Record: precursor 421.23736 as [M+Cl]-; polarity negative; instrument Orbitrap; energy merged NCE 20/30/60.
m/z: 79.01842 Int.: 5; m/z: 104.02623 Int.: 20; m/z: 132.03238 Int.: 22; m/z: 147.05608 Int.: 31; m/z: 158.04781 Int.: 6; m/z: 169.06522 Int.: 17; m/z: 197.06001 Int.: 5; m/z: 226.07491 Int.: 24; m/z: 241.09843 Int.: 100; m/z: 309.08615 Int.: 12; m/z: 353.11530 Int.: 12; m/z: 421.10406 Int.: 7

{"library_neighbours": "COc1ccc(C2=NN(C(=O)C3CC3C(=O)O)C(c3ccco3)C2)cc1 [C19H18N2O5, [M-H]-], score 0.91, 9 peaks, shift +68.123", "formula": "C22H34N4O2", "fragments": "241.09843 C14H13N2O2-, 169.06522 C12H9O-, 79.01842 C5H3O-", "smiles": "C1CC(NC(=O)C(Cc2ccccc2)NC(N)=O)CCC1N1CCC(C)CC1"}
